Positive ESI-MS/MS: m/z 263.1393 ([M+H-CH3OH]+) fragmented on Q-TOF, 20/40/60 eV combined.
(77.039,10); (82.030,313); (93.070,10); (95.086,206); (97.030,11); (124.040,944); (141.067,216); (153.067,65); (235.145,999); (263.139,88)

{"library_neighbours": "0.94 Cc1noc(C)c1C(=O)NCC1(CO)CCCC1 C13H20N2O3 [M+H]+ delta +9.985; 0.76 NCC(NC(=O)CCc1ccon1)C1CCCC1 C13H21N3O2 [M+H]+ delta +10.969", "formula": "C15H22N2O4", "groups": "ester, amide, methoxy", "smiles": "C1CCCCC1(CNC(=O)c1c(C)noc1C)C(=O)OC"}
